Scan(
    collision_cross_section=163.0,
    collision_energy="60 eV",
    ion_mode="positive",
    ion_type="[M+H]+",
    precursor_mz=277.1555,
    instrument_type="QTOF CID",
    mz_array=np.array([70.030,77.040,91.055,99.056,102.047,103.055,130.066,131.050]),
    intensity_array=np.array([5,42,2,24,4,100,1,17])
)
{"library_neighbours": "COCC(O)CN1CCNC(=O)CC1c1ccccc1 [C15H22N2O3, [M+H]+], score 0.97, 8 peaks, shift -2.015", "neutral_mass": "276.1474", "formula": "C15H20N2O3", "smiles": "COC(=O)CCN1CCNC(=O)CC1c1ccccc1"}
